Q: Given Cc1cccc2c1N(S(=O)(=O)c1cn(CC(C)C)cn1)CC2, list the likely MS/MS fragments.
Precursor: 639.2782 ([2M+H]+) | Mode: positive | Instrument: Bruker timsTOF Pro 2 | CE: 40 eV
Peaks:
MZ: 132.0812,133.0892,171.0583,189.0701
Relative intensity: 0.08,1.00,0.03,0.06
annotation: C9H10N+,C9H11N+,C7H11N2OS+,-
CCS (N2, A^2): 246.2
